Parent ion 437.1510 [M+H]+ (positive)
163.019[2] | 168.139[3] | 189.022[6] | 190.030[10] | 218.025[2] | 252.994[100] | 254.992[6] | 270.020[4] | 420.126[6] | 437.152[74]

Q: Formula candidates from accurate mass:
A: C21H26Cl2N4O2 (+1.0 ppm), C16H25F5N2O4S (-4.1 ppm), C24H24ClF3O2 (+4.7 ppm); 240 CHNOPSFCl formulas within 10 ppm
Q: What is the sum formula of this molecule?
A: C21H26Cl2N4O2
Q: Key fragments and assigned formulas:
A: 420.126 C21H24Cl2N3O2+; 270.020 C11H10Cl2N3O+; 252.994 C11H7Cl2N2O+; 168.139 C10H18NO+
Q: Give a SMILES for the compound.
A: Cc1cc(C(=O)N2CCC(C3OCCCC3N)CC2)nn1-c1ccc(Cl)c(Cl)c1
Q: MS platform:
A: Bruker timsTOF Pro 2
Q: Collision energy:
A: 20/40/60 eV combined
Q: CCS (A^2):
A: 212.2
